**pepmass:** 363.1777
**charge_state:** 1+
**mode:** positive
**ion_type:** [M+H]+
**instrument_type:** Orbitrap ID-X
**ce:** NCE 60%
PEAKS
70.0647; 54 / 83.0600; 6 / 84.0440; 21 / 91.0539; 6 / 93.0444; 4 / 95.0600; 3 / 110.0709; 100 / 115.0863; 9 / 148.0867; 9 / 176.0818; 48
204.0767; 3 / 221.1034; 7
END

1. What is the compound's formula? C16H22N6O4
2. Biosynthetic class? Amino acids and Peptides; Small peptides; Tripeptides
3. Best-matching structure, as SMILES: NC(=O)C1CCCN1C(=O)C(Cc1cnc[nH]1)NC(=O)C1CCC(=O)N1
4. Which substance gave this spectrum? protirelin
5. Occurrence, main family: Hominidae
